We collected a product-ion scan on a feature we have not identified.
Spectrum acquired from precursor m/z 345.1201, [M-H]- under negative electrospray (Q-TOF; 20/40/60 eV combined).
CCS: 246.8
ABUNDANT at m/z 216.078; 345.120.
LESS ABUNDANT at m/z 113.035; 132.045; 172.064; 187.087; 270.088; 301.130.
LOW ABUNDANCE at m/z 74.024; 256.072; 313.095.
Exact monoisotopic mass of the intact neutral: 346.1277. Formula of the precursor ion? C16H17N4O5-. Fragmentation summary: 216.078 C11H10N3O2-, 187.087 C11H11N2O-, 172.064 C10H8N2O-. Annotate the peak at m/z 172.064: C10H8N2O-. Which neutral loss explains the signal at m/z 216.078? C5H7NO3. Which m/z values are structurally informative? 74.024 = glycinate. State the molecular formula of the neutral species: C16H18N4O5. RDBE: 10. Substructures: carboxylic acid, amide, methoxy, benzene ring, pyrazole. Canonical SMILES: COc1ccc(C)cc1-n1ccc(C(=O)NCC(=O)NCC(=O)O)n1.
